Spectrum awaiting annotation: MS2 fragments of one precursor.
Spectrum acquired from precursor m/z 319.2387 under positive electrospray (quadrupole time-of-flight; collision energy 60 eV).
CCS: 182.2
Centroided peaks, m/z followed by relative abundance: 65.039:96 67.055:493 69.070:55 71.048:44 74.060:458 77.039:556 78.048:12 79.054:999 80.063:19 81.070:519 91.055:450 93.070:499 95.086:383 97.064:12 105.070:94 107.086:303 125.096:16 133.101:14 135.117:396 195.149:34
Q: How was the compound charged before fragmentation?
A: [M+H]+
Q: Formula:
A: C19H30N2O2
Q: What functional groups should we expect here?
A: urea
Q: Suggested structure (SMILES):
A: O=C(NC1CCOC2(CCC2)C1)NC1CC2CC1C1CCCC21
